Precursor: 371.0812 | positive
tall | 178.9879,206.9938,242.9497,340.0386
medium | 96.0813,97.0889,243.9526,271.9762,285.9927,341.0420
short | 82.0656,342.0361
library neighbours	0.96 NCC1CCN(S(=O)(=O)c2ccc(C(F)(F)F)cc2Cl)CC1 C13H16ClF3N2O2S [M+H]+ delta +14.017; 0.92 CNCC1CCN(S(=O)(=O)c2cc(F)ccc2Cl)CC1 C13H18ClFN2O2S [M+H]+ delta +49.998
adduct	[M+H]+
formula	C14H18ClF3N2O2S
neutral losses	CH5N (methylamine) to 340.0386
smiles	CNCC1CCN(S(=O)(=O)c2ccc(Cl)c(C(F)(F)F)c2)CC1
instrument	Bruker timsTOF Pro 2
collision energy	40 eV
ccs	181.0
